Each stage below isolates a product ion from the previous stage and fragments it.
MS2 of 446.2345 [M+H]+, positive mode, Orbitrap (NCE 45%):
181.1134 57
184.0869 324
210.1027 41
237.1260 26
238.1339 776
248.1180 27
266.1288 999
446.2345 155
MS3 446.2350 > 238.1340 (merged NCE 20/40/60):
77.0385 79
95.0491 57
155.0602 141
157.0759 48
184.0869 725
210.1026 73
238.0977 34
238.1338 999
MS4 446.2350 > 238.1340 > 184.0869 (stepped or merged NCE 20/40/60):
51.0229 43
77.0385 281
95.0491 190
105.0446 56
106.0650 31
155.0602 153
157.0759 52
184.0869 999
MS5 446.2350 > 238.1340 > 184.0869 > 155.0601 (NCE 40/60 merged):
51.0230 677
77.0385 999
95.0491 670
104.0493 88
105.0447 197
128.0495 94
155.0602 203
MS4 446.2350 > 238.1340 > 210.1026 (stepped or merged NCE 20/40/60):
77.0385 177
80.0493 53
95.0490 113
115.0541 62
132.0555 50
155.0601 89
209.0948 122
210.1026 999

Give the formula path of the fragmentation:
C26H29FN5O+ -(C11H13FN2O)-> C15H16N3+ -(C4H6)-> C11H10N3+ -(CH3N)-> C10H7N2+
C26H29FN5O+ -(C11H13FN2O)-> C15H16N3+ -(C2H4)-> C13H12N3+
FORMULA	C26H28FN5O
SMILES	O=C(C1CCN(c2ccc(-c3ccccc3)nn2)CC1)N1CCN(c2ccccc2F)CC1
